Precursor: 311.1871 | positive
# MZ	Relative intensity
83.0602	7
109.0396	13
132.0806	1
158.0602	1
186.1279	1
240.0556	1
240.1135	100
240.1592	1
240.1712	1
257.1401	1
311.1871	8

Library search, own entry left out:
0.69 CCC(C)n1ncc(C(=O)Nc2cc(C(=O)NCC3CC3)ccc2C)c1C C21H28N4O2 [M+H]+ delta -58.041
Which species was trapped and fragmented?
[M+H]+
Formulas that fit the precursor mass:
C18H22N4O (+1.5 ppm), C18H30S2 (+3.0 ppm), C17H27ClN2O (-4.4 ppm); 11 CHNOPSFCl formulas within 5 ppm
Which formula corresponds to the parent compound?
C18H22N4O
Identify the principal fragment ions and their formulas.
240.1135 C14H14N3O+, 109.0396 C5H5N2O+, 83.0602 C4H7N2+
Top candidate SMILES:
Cn1cc(C(=O)Nc2ccc(C3CC3NCC3CC3)cc2)cn1
Instrument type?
Orbitrap ID-X
Collision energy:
15% (normalized)
